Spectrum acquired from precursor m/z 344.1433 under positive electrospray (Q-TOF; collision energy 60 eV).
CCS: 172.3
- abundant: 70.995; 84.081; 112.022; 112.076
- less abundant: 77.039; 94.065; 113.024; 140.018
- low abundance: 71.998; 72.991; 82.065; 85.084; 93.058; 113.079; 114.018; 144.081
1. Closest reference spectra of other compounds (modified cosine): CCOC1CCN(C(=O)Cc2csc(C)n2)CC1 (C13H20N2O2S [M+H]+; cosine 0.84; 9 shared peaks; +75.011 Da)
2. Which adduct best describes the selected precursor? [M+H]+
3. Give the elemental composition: C18H21N3O2S
4. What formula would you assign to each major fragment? 144.081 C10H10N+, 140.018 C6H6NOS+, 112.076 C6H10NO+, 112.022 C5H6NS+, 94.065 C6H8N+, 93.058 C6H7N+, 84.081 C5H10N+, 77.039 C6H5+
5. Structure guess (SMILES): Cc1nc(CC(=O)N2CCC(C(=O)Nc3ccccc3)CC2)cs1
